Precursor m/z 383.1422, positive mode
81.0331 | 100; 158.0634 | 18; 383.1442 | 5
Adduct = [M+H]+
Neutral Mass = 382.1351
Formula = C21H22N2O3S
Fragments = 158.0634 C7H12NOS+, 81.0331 C5H5O+
Groups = amide, thioether, benzene ring, piperidine, furan
Smiles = O=C(c1cc(-c2ccccc2)on1)N1CCC(CSCc2ccco2)CC1
Instrument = Orbitrap ID-X
Collision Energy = 15% (normalized)
